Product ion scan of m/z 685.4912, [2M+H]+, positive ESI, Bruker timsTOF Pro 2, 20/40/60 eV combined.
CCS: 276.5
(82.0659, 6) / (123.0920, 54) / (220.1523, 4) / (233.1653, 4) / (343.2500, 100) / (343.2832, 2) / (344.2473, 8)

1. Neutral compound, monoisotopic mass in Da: 342.2420
2. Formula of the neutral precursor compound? C20H30N4O
3. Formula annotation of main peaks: 343.2500 C20H31N4O+, 233.1653 C14H21N2O+, 123.0920 C7H11N2+, 82.0659 C5H8N+
4. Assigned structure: CCc1nn(C)cc1CNCC1OCCN(CC)C1c1ccccc1
